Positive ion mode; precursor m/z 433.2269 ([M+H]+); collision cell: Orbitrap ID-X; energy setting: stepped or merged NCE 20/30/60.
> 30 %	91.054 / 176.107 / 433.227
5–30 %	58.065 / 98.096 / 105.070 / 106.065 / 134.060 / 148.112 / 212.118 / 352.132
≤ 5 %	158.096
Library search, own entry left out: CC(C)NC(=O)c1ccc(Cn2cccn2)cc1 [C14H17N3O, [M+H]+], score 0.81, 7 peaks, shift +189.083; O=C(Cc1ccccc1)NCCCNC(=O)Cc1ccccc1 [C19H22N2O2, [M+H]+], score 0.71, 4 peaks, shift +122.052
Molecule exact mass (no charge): 432.2195
Formula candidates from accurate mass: C22H32N4O3S (+0.3 ppm), C19H38F2O4S2 (+3.9 ppm), C27H29FN2O2 (-3.9 ppm), C20H34F5O2P (-4.7 ppm); 61 CHNOPSFCl formulas within 5 ppm
Write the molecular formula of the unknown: C22H32N4O3S
Best-matching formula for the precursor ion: C22H33N4O3S+
What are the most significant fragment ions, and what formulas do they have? 212.118 C13H14N3+, 176.107 C11H14NO+, 148.112 C10H14N+, 134.060 C8H8NO+, 106.065 C7H8N+, 98.096 C6H12N+, 91.054 C7H7+, 58.065 C3H8N+
So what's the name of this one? 4-({3,5-DIMETHYL-4-[(4-METHYLPIPERIDIN-1-YL)SULFONYL]-1H-PYRAZOL-1-YL}METHYL)-N-(PROPAN-2-YL)BENZAMIDE
Deduced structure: Cc1nn(Cc2ccc(C(=O)NC(C)C)cc2)c(C)c1S(=O)(=O)N1CCC(C)CC1
